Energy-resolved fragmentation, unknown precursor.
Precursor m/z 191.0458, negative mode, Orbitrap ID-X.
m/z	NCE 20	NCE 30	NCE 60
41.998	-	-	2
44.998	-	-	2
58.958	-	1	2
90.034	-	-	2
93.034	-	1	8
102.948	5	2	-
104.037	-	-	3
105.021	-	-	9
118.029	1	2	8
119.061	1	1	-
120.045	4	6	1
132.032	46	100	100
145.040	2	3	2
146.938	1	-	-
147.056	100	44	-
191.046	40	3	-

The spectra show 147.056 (C8H7N2O-) as the strongest signal at low energy, with 132.032 (C7H4N2O-) taking its place at high energy.
{"adduct": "[M-H]-", "formula": "C9H8N2O3", "smiles": "Oc1cc(C(=O)O)cc2cnn(C)c12"}
